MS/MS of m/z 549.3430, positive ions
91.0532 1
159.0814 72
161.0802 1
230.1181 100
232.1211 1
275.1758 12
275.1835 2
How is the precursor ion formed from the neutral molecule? [2M+H]+
Best-fit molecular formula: C16H22N2O2
Inferred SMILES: CN(C)C(=O)CN(C)C(=O)c1ccc2c(c1)CCCC2
MS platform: Bruker timsTOF Pro 2
CE: 20/40/60 eV combined
CCS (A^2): 232.5
